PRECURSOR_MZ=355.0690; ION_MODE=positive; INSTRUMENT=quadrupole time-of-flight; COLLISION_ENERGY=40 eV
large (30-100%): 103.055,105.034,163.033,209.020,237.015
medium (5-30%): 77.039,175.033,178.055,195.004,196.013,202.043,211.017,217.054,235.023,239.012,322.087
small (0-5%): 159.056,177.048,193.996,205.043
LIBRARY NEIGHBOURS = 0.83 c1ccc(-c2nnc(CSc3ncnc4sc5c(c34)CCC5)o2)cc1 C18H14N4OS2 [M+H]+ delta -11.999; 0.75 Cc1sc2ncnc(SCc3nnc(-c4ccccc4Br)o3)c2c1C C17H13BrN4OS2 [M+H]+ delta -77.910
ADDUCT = [M+H]+
CANDIDATE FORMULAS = C8H14F4N4O5S (-1.1 ppm), C14H21ClFO3PS (-1.2 ppm), C17H14N4OS2 (+2.3 ppm), C14H15F4O4P (-7.6 ppm); 147 CHNOPSFCl formulas within 10 ppm
FORMULA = C17H14N4OS2
FRAGMENTS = 209.020 C9H9N2S2+, 196.013 C8H8N2S2+, 195.004 C8H7N2S2+, 193.996 C8H6N2S2+, 175.033 C9H7N2S+, 163.033 C8H7N2S+, 159.056 C9H7N2O+, 77.039 C6H5+
SMILES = Cc1sc2ncnc(SCc3nnc(-c4ccccc4)o3)c2c1C
